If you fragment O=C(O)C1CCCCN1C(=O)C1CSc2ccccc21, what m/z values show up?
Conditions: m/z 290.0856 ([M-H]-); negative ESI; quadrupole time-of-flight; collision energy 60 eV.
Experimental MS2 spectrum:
dominant (30-100%): m/z 128.071 [C6H10NO2-]
intermediate (5-30%): m/z 133.012 [C8H5S-], 135.027 [C8H7S-], 163.022 [C9H7OS-]
